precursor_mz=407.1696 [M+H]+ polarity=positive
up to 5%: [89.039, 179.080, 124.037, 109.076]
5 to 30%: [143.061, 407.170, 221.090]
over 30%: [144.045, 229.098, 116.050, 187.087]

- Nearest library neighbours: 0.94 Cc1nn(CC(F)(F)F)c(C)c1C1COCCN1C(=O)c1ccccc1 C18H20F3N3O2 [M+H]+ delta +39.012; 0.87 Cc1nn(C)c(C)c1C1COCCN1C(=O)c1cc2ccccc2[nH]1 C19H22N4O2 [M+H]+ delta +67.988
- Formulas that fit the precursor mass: C20H21F3N4O2 (+1.6 ppm), C17H30N2O5S2 (+6.7 ppm), C16H32ClFO6S (+7.7 ppm); 142 CHNOPSFCl formulas within 10 ppm
- Molecular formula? C20H21F3N4O2
- Product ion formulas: 229.098 C13H13N2O2+; 221.090 C9H12F3N2O+; 116.050 C8H6N+
- Unsaturation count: 11
- Any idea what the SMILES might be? Cc1nn(CC(F)(F)F)c(C)c1C1COCCN1C(=O)c1cccc2cc[nH]c12
- Instrument: Bruker timsTOF Pro 2
- Energy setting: 20/40/60 eV combined
- Collision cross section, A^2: 194.4
